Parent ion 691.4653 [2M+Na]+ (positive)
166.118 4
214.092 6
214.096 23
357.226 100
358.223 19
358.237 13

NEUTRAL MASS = 334.2369
FORMULA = C18H30N4O2
FRAGMENTS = 357.226 C18H30N4NaO2+; 214.096 C12H12N3O+
SMILES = CCOCC1CCCN(C(=O)NCCc2cn3c(n2)CCCC3)C1
INSTRUMENT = Bruker timsTOF Pro 2
COLLISION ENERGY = 60 eV
CCS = 269.2
